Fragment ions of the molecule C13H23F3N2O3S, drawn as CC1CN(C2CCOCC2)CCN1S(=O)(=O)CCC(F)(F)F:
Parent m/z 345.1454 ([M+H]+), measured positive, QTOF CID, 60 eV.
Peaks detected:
128.1079/69 C7H14NO+
126.0921/20 C7H12NO+
114.0921/69 C6H12NO+
113.1078/3 C6H13N2+
111.0927/7 C6H11N2+
101.1078/3 C5H13N2+
99.0925/5 C5H11N2+
98.0972/4 C6H12N+
97.0768/12 C5H9N2+
96.0816/13 C6H10N+
86.0972/3 C5H12N+
85.0775/86
84.0817/100 C5H10N+
83.0504/3 C5H7O+
82.0659/5 C5H8N+
70.0665/3 C4H8N+
CCS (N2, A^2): 174.6
